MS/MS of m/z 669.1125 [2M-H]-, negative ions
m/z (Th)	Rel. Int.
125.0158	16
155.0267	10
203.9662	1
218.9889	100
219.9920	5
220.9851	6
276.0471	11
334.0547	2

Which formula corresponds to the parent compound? C13H18ClNO5S
Which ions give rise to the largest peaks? 276.0471 C11H15ClNO3S-, 218.9889 C8H8ClO3S-, 155.0267 C8H8ClO-, 125.0158 C7H6Cl-
SMILES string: CCCN(CC(=O)O)S(=O)(=O)c1cc(Cl)c(OC)cc1C
Which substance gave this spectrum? 2-(N-propyl-5-chloro-4-methoxy-2-methylbenzenesulfonamido)acetic acid
MS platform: Bruker timsTOF Pro 2
Collision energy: 60 eV
Collision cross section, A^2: 236.8
